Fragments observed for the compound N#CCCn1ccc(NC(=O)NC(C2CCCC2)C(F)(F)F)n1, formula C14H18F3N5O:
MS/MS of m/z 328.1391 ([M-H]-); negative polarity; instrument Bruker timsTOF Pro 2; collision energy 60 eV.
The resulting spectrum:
{[82.042,999],[108.021,495]}
